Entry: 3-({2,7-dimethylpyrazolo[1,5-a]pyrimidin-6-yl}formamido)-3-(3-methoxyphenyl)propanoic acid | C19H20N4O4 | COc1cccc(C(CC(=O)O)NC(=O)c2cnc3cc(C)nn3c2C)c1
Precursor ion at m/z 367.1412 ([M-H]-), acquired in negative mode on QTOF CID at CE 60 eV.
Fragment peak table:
peakList <- data.frame(mass = c(91.032, 103.040, 106.041, 116.050, 117.046, 120.056, 131.048, 146.072),
  intensity = c(0.02, 0.05, 0.04, 0.15, 0.03, 0.02, 0.15, 1.00),
  ion = c(NA, NA, NA, "C8H6N-", "C7H5N2-", NA, NA, "C8H8N3-"))
CCS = 205.6
